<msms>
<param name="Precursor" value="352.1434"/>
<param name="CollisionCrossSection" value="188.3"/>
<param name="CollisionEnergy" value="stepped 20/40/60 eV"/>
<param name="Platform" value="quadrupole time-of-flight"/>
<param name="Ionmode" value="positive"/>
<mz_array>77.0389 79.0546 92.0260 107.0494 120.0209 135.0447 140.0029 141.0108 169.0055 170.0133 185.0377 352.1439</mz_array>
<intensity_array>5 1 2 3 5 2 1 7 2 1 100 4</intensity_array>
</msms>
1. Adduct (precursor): [M+H]+
2. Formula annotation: C17H22ClN3O3
3. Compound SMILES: N(Cc1cc(Cl)c(OC)c(OC)c1)c1nnc(CC2CCCC2)o1
